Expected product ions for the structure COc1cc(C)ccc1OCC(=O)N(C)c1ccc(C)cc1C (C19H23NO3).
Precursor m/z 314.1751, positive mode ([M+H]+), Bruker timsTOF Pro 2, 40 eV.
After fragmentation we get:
strong (>30%): 134.0969 161.0839 162.0916
medium (5-30%): 91.0545 105.0702 119.0860 120.0937 121.0905 123.0442 123.0806 132.0813 133.0880 136.0524 138.0678 147.0678 148.1124 151.0757 160.1124
weak (<5%): 176.1070
CCS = 177.7
